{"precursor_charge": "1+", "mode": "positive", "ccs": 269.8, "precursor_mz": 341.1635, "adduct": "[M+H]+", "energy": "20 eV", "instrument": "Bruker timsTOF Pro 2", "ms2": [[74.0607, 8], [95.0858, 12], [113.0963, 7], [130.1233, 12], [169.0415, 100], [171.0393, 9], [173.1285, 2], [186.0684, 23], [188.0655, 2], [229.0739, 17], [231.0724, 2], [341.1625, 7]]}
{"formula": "C17H25ClN2O3", "precursor_ion": "C17H26ClN2O3+", "fragments": "229.0739 C10H14ClN2O2+, 186.0684 C9H13ClNO+, 169.0415 C9H10ClO+, 130.1233 C7H16NO+, 113.0963 C7H13O+, 95.0858 C7H11+, 74.0607 C3H8NO+", "smiles": "COCC(NC(=O)NC1CCOC(C)(C)C1)c1ccc(Cl)cc1"}
